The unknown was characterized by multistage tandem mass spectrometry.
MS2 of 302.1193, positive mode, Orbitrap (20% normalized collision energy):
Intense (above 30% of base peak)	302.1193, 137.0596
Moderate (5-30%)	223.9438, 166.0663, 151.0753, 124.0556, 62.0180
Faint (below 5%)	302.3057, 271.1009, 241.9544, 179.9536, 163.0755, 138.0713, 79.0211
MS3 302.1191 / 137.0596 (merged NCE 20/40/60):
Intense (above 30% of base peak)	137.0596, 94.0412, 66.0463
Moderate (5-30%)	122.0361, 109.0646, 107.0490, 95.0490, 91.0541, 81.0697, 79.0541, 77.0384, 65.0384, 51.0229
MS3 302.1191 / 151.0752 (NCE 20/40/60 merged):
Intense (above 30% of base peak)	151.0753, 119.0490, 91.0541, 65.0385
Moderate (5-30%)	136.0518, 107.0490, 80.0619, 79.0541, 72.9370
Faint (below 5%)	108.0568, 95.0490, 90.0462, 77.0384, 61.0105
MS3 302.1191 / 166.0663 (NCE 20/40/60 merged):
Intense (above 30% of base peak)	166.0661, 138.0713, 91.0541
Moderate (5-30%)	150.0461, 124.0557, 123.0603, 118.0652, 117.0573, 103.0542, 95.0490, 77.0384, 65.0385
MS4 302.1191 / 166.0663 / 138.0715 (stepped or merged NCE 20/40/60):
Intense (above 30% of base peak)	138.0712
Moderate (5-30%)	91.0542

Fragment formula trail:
C17H17FNO3+, minus C9H8FNO gives C8H9O2+
C17H17FNO3+, minus C8H6FNO gives C9H11O2+
C17H17FNO3+, minus C8H8O2 gives C9H9FNO+, minus CO gives C8H9FN+
{"adduct": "[M+H]+", "formula": "C17H16FNO3", "smiles": "C1(C)Oc2c(cccc2OC)CN(c2ccccc2F)C1=O"}
